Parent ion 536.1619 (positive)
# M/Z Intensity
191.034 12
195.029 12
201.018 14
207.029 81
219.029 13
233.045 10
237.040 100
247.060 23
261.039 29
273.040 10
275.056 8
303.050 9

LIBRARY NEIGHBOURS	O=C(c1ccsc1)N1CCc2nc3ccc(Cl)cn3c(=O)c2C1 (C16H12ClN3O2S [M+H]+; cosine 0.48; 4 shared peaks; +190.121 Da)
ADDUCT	[M+NH4]+
NEUTRAL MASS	518.1272
CANDIDATE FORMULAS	C21H26O15 (+1.7 ppm), C18H30Cl2F5N2O3P (-2.0 ppm), C31H19F5O2 (-4.7 ppm); 285 CHNOPSFCl formulas within 5 ppm
FORMULA	C21H26O15
GROUPS	phenol, alcohol, glycoside, benzene ring
SMILES	O=c1ccc2c(O)c(C3OC(CO)C(O)C(O)C3O)c(O)c(OC3OC(CO)C(O)C(O)C3O)c2o1
INSTRUMENT	Orbitrap ID-X
COLLISION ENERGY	60% (normalized)
